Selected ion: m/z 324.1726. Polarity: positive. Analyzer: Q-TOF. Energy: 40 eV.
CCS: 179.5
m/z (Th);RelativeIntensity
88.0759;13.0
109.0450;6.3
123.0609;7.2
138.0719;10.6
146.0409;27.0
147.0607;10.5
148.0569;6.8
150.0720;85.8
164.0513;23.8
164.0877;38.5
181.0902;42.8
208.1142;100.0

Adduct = [M+H]+
Neutral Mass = 323.1645
Precursor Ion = C16H23FN3O3+
Fragments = 208.1142 C12H15FNO+, 181.0902 C10H12FNO+, 164.0877 C10H11FN+, 164.0513 C9H7FNO+, 150.0720 C9H9FN+, 146.0409 C9H5FN+, 138.0719 C8H9FN+, 88.0759 C4H10NO+
Diagnostic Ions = 109.0450 = fluorobenzyl
Formula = C16H22FN3O3
Rdbe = 7
Groups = amide, tertiary amine, urea, benzene ring, morpholine, aryl fluoride
Smiles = CCNC(=O)NC(=O)C(C)N1CCOC(c2cccc(F)c2)C1
